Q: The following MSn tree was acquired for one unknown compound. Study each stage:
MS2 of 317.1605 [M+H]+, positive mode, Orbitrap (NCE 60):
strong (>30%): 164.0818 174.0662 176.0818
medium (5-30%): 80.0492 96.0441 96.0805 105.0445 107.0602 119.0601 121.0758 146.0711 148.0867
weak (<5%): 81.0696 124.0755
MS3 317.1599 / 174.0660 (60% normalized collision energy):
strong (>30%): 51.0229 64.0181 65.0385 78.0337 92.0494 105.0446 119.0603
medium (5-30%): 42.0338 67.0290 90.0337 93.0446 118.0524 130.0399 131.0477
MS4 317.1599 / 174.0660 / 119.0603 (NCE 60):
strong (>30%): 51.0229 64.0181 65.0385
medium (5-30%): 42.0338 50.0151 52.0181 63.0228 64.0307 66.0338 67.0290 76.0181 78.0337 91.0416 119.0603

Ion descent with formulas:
C16H21N4O3+, minus C7H13NO2 gives C9H8N3O+, minus C2HNO gives C7H7N2+
Question: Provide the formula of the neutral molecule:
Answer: C16H20N4O3
Question: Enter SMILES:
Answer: Cc1nn(C)c2ncc(C(=O)N3CCCC(CC(=O)O)C3)cc12
